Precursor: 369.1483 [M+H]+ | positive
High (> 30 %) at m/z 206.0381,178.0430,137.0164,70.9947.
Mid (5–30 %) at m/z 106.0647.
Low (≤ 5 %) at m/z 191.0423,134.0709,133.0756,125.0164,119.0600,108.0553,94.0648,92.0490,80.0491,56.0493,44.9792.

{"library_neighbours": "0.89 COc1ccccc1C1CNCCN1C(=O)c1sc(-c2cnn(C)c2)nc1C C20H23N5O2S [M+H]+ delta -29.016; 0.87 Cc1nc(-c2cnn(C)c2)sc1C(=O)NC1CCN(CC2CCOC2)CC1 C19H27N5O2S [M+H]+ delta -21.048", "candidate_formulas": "C12H22ClF5N4O (+2.2 ppm), C18H20N6OS (-2.5 ppm), C12H19F3N6O4 (-2.6 ppm), C10H22ClFN10S (-3.2 ppm); 48 CHNOPSFCl formulas within 5 ppm", "formula": "C18H20N6OS", "fragments": "206.0381 C9H8N3OS+; 178.0430 C8H8N3S+; 137.0164 C6H5N2S+; 106.0647 C7H8N+; 80.0491 C5H6N+", "smiles": "Cc1nc(-c2cnn(C)c2)sc1C(=O)N1CCNCC1c1cccnc1", "instrument": "Orbitrap ID-X", "collision_energy": "NCE 60%"}
